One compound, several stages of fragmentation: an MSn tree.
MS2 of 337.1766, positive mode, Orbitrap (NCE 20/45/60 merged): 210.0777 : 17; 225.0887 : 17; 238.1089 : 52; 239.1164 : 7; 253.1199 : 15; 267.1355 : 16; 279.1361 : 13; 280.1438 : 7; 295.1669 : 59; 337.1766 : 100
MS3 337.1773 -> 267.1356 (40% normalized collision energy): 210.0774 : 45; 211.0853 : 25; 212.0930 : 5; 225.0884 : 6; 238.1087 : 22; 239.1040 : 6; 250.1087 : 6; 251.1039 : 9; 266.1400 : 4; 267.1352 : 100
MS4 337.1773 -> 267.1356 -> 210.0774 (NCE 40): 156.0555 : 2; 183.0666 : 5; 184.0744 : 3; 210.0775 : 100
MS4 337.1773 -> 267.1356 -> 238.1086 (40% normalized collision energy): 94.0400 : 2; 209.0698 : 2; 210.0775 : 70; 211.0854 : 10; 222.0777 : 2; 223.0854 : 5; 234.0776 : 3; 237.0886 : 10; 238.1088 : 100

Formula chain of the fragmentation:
C18H21N6O+ -(C4H6O)-> C14H15N6+ -(C3H7N)-> C11H8N5+
C18H21N6O+ -(C4H6O)-> C14H15N6+ -(CH3N)-> C13H12N5+
{"adduct": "[M+H]+", "formula": "C18H20N6O", "smiles": "CCn1cnc2c(Nc3ccc(N(C(C)=O)C4CC4)cc3)ncnc21"}
